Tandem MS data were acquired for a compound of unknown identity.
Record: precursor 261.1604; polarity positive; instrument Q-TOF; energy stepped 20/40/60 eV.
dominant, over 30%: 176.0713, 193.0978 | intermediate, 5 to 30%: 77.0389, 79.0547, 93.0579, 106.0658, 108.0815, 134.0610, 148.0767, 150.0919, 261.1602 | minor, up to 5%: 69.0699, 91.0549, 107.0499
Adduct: [M+H]+
Formula: C15H20N2O2
Smiles: CC(=O)Nc1cccc(C(=O)NC2(C)CCC2)c1C
